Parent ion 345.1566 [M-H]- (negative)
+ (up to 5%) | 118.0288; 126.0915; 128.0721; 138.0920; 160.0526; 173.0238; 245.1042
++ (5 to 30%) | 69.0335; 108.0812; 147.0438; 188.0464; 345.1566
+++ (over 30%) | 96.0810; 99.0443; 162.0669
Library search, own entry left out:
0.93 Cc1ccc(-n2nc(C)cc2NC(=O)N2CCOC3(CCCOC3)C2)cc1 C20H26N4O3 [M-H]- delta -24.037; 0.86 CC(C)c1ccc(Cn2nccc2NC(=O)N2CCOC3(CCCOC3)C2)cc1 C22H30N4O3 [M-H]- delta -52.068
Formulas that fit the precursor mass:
C17H22N4O4 (-0.7 ppm), C12H25F3N4O2S (-3.3 ppm), C14H23FN4O5 (-4.0 ppm), C20H24ClFN2 (+7.7 ppm), C17H23ClN6 (-9.8 ppm); 54 CHNOPSFCl formulas within 10 ppm
Which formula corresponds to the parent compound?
C17H22N4O4
Identify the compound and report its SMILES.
Cn1nc(-c2ccco2)cc1NC(=O)N1CCOC2(CCCOC2)C1
Which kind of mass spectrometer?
Bruker timsTOF Pro 2
Collision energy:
40 eV
Collision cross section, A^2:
188.5
